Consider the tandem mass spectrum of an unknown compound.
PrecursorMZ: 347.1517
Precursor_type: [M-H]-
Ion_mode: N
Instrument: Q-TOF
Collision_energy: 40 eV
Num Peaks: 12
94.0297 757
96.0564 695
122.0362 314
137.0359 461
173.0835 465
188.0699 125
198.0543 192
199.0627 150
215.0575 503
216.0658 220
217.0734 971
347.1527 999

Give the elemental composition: C20H20N4O2
What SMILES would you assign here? Cc1cnn(C2CCCc3ccccc32)c1NC(=O)c1cccnc1O
